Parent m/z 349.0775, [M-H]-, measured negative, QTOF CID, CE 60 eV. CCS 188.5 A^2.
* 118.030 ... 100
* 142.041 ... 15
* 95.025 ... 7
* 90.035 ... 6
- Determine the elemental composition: C18H14N4O2S
- Assign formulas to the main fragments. 118.030 C7H4NO-; 90.035 C6H4N-
- Structure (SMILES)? CC(Oc1ccc(C#N)cc1)C(=O)Nc1nc(-c2ccccc2)ns1
